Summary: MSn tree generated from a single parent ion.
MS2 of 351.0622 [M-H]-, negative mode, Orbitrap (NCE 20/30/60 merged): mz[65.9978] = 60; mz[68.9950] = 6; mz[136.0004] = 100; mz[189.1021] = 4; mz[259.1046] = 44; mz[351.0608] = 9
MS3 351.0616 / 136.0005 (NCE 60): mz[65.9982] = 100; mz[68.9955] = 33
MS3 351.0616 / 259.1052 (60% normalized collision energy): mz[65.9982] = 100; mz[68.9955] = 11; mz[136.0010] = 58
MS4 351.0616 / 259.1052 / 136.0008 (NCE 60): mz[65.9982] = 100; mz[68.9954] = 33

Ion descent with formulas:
C13H14F3N2O4S-, minus C9H13NO3S gives C4HF3NO-
1. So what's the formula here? C13H15F3N2O4S
2. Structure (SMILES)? CC(C)CCNS(=O)(=O)c1ccc(-c2cc(C(F)(F)F)on2)o1
3. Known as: N-(3-METHYLBUTYL)-5-[5-(TRIFLUOROMETHYL)-1,2-OXAZOL-3-YL]FURAN-2-SULFONAMIDE
